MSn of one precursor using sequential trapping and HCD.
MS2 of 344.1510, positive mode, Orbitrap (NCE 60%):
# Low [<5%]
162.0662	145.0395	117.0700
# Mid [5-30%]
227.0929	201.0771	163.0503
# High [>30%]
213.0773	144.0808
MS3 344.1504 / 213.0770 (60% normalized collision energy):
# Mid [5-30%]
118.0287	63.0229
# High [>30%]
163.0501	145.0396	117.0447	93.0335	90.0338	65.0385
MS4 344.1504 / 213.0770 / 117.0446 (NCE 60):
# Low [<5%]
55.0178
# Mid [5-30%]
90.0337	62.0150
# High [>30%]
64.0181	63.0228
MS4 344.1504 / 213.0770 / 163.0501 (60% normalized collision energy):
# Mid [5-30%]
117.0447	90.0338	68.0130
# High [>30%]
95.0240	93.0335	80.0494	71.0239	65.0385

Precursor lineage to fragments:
C20H18N5O+, minus C9H9N gives C11H9N4O+
{"adduct": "[M+H]+", "formula": "C20H17N5O", "smiles": "c1coc(-c2ccnc3nc(CCCc4c[nH]c5ccccc45)nn23)c1"}
